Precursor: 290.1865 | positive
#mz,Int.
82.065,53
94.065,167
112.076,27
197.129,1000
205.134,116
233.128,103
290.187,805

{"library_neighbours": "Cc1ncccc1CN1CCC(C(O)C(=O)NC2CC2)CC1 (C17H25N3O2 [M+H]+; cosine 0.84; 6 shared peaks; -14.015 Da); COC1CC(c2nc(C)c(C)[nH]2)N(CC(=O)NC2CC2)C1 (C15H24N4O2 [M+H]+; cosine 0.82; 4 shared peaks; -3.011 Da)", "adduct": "[M+H]+", "formula": "C16H23N3O2", "fragments": "233.128 C13H17N2O2+, 205.134 C12H17N2O+, 197.129 C10H17N2O2+, 94.065 C6H8N+, 82.065 C5H8N+", "smiles": "O=C(NC1CC1)C(O)C1CCN(Cc2cccnc2)CC1", "name": "N-cyclopropyl-2-hydroxy-2-{1-[(pyridin-3-yl)methyl]piperidin-4-yl}acetamide", "instrument": "Bruker timsTOF Pro 2", "collision_energy": "20 eV", "ccs": "166.6"}
